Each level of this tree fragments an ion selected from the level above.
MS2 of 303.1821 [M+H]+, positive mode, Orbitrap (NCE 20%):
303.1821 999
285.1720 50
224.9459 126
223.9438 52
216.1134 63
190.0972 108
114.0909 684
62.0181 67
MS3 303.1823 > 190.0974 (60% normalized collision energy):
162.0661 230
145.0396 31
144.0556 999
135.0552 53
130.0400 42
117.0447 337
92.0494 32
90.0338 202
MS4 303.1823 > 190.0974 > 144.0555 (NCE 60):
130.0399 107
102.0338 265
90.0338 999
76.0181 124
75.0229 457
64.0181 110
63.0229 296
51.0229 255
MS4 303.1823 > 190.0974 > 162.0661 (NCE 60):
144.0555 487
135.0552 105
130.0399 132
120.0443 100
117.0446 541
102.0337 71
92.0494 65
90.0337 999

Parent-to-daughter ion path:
C16H23N4O2+ -(C6H11NO)-> C10H12N3O+ -(C2H6O)-> C8H6N3+
C16H23N4O2+ -(C6H11NO)-> C10H12N3O+ -(C2H4)-> C8H8N3O+
Formula	C16H22N4O2
Smiles	CCn1c(=O)c(NCCNC(=O)C(C)C)nc2ccccc21
